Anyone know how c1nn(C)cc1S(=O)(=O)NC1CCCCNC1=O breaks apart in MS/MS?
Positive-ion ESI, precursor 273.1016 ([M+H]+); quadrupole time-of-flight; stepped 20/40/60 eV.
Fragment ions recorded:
273.102	4 = C10H17N4O3S+
255.091	11 = C10H15N4O2S+
228.080	4 = C9H14N3O2S+
227.097	5 = C9H15N4OS+
191.049	100 = C6H11N2O3S+
163.055	10 = C5H11N2O2S+
145.007	37 = C4H5N2O2S+
129.012	22 = C4H5N2OS+
111.092	14 = C6H11N2+
97.040	4 = C4H5N2O+
84.081	27 = C5H10N+
83.061	23 = C4H7N2+
82.066	2 = C5H8N+
81.045	3 = C4H5N2+
Collision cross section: 158.2
